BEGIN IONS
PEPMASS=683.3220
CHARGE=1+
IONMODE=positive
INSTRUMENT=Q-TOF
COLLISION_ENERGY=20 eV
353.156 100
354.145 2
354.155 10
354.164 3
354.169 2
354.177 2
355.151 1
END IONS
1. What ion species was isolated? [2M+Na]+
2. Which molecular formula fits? C15H21F3N4O
